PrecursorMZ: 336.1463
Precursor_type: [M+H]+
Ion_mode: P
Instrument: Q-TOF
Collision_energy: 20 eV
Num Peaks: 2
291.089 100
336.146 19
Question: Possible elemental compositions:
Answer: C12H22ClF4N3O (+0.8 ppm), C18H17N5O2 (+2.4 ppm), C13H18ClN9 (+4.9 ppm), C11H24ClF2N3O4 (-9.9 ppm); 49 CHNOPSFCl formulas within 10 ppm
Question: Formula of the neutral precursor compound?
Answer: C18H17N5O2
Question: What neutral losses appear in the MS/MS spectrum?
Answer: C2H7N (dimethylamine or ethylamine) to 291.089
Question: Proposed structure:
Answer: CN(C)C(=O)c1cccc(NC(=O)c2cccc(-c3ncn[nH]3)c2)c1
